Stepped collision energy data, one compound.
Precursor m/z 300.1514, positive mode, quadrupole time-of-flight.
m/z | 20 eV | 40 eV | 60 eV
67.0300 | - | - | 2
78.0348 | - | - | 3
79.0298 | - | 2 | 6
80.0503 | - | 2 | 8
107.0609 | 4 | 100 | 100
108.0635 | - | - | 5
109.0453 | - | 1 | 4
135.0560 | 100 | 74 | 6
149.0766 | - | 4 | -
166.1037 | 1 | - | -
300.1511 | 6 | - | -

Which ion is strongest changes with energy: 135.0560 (C7H7N2O+) at the low end, 107.0609 (C6H7N2+) at the high end.
Question: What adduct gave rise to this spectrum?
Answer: [M+H]+
Question: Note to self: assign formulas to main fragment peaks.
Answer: 135.0560 C7H7N2O+, 107.0609 C6H7N2+
Question: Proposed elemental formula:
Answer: C17H18FN3O
Question: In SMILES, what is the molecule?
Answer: O=C(CCc1ncccn1)N1CCCC1c1cccc(F)c1
Question: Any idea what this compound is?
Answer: 1-[2-(3-fluorophenyl)pyrrolidin-1-yl]-3-(pyrimidin-2-yl)propan-1-one
